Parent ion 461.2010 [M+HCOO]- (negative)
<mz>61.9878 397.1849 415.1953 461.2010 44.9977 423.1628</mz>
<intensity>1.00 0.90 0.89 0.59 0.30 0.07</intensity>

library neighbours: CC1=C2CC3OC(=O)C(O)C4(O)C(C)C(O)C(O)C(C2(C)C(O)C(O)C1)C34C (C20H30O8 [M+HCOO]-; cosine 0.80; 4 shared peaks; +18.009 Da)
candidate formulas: C24H30ClFN2O (-0.7 ppm), C20H32O9 (-4.4 ppm), C19H32F4O3S (+4.7 ppm); 56 CHNOPSFCl formulas within 5 ppm
formula: C20H32O9
smiles: CC1C(O)C(O)C2C3(C)C(O)C(O)CC(C)(O)C3CC3OC(=O)C(O)C1(O)C32C
instrument: Orbitrap ID-X
collision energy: NCE 20
